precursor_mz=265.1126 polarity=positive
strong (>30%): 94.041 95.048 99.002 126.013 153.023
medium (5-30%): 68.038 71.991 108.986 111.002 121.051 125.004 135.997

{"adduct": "[M+H]+", "neutral_mass": "264.1045", "candidate_formulas": "C10H21N2O2PS (-3.1 ppm), C12H16N4OS (+3.2 ppm), C6H16ClF3N6 (-9.0 ppm); 21 CHNOPSFCl formulas within 10 ppm", "formula": "C12H16N4OS", "fragments": "153.023 C5H5N4S+; 135.997 C5H2N3S+; 121.051 C5H5N4+; 95.048 C6H7O+", "smiles": "CCOC1CC(CSc2nc3ncncc3[nH]2)C1", "name": "8-{[(3-ethoxycyclobutyl)methyl]sulfanyl}-7H-purine", "instrument": "Bruker timsTOF Pro 2", "collision_energy": "60 eV", "ccs": "161.2"}
